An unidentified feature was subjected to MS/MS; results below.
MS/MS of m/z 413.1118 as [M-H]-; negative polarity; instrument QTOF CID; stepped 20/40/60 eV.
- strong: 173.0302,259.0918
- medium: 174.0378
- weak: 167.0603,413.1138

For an [M-H]- ion, the uncharged species has mass 413.1118 + 1.0073 = 414.1191 Da.
Formula: C20H22N4O2S2, +1.6 ppm, RDBE 12 (one of 225 candidates at 10 ppm).
Proposed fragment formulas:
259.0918 C14H15N2OS-, loss of C6H6N2OS
173.0302 C10H7NS-, loss of C10H14N3O2S
Structure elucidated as Cc1cnc(CNC(=O)Cc2sc(N3CCOCC3)nc2-c2ccccc2)s1; its formula is C20H22N4O2S2.
